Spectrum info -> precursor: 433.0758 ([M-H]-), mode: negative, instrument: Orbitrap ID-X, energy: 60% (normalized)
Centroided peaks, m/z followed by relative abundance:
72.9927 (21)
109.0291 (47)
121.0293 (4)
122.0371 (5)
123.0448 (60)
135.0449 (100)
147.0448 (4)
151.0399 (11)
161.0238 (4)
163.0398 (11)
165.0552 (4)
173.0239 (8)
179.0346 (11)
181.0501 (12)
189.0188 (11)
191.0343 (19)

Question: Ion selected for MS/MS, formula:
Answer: C20H17O11-
Question: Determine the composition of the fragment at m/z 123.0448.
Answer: C7H7O2-
Question: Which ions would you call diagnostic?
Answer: 179.0346 = caffeate; 163.0398 = coumarate
Question: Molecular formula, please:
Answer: C20H18O11
Question: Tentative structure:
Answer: O=C(C=Cc1ccc(O)c(O)c1)OC(C(=O)O)C(O)(Cc1ccc(O)c(O)c1)C(=O)O
Question: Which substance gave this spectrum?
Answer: Fukinolic acid
